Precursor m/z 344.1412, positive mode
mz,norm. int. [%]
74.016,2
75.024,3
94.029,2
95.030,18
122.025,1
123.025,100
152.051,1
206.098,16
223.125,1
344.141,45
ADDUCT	[M+H]+
NEUTRAL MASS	343.1332
FORMULA	C18H18FN3O3
PRECURSOR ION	C18H19FN3O3+
FRAGMENTS	206.098 C12H13FNO+; 123.025 C7H4FO+; 95.030 C6H4F+
RDBE	11
SMILES	O=C(NC1CCN(C(=O)c2ccccc2F)CC1)c1ncccc1O
NAME	N-[1-(2-fluorobenzoyl)piperidin-4-yl]-3-hydroxypyridine-2-carboxamide
INSTRUMENT	Bruker timsTOF Pro 2
COLLISION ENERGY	stepped 20/40/60 eV
CCS	171.7
